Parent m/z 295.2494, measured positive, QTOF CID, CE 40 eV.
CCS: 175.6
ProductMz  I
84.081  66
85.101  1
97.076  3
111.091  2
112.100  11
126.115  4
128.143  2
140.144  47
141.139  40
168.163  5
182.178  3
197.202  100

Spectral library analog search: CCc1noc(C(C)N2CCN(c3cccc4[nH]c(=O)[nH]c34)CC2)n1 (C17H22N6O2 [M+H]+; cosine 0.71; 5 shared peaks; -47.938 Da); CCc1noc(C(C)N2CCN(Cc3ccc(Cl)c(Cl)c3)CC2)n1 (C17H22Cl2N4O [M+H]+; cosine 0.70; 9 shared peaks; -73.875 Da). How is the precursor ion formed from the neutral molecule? [M+H]+. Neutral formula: C16H30N4O. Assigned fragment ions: 197.202 C12H25N2+, 141.139 C8H17N2+, 140.144 C9H18N+, 112.100 C6H12N2+, 84.081 C5H10N+. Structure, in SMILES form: c1(C(C)N2CCN(CCC(C)(C)C)CC2)nnc(CC)o1.
